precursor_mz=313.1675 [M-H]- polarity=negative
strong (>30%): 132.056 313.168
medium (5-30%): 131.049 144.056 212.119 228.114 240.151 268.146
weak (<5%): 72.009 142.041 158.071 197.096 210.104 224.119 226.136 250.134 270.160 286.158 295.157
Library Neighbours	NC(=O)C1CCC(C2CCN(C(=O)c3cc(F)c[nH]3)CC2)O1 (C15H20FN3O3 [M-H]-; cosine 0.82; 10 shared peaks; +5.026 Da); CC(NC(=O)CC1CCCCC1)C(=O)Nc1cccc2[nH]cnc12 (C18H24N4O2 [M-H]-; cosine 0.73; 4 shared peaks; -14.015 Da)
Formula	C17H22N4O2
Precursor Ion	C17H21N4O2-
Fragments	268.146 C16H18N3O-, 240.151 C15H18N3-, 212.119 C13H14N3-, 144.056 C8H6N3-, 132.056 C7H6N3-
Neutral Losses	CH3NO (formamide (or NH3 + CO)) to 268.146
Smiles	NC(=O)C1CCC(C2CCN(c3nc4ccccc4[nH]3)CC2)O1
Instrument	Bruker timsTOF Pro 2
Collision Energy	40 eV
Ccs	175.6
